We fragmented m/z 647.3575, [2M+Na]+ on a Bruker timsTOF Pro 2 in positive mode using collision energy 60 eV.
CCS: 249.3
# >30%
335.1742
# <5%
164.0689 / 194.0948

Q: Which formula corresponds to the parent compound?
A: C19H24N2O2
Q: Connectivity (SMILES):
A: CC(NC(=O)N(C)Cc1ccc2ccccc2c1)C1CCCO1
Q: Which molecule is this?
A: 1-methyl-1-[(naphthalen-2-yl)methyl]-3-[1-(oxolan-2-yl)ethyl]urea
